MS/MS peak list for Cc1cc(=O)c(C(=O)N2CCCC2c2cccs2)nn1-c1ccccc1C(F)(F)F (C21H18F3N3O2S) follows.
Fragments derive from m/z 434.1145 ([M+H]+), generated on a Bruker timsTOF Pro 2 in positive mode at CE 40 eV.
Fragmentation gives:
intense, above 30% of base peak: m/z 137.043; 253.059 [C12H8F3N2O+]; 281.054; 298.080
moderate, 5-30%: m/z 97.011 [C5H5S+]; 103.055; 135.027; 139.039; 299.079; 310.080 [C14H11F3N3O2+]; 416.104 [C21H17F3N3OS+]; 434.113 [C21H19F3N3O2S+]
Ion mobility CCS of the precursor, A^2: 184.9
